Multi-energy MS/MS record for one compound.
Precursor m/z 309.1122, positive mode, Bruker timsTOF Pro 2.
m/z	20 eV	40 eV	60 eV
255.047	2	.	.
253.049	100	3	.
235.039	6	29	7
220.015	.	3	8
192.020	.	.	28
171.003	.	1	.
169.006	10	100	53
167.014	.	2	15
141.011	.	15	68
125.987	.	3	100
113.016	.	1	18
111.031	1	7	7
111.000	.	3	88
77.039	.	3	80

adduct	[M+H]+
formula	C14H17ClN4O2
name	N-(1-tert-butyl-1H-1,2,4-triazol-5-yl)-4-chloro-3-methoxybenzamide
smiles	N(C(=O)c1ccc(Cl)c(OC)c1)c1ncnn1C(C)(C)C
